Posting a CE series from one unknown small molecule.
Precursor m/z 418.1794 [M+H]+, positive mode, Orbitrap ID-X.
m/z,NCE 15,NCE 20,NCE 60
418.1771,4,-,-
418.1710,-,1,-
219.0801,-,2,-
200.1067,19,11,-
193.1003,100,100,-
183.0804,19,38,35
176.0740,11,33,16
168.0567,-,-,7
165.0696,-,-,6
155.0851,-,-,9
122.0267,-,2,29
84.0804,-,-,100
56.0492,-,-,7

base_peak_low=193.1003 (C7H17N2O2S+); base_peak_high=84.0804 (C5H10N+)
Q: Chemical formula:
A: C21H27N3O4S
Q: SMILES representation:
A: CCS(=O)(=O)N1CCC(NC(=O)NCc2cccc(Oc3ccccc3)c2)CC1
